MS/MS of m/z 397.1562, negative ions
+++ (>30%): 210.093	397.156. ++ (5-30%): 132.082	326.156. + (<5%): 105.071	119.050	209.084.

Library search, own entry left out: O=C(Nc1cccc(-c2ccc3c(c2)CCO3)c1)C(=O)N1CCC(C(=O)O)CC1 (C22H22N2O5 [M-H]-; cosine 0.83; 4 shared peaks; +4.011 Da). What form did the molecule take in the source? [M-H]-. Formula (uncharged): C25H22N2O3. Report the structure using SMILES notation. O=C(NCC1Cc2ccccc21)C(=O)Nc1cccc(-c2ccc3c(c2)CCO3)c1. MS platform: Bruker timsTOF Pro 2. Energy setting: 20/40/60 eV combined. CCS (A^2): 214.1.
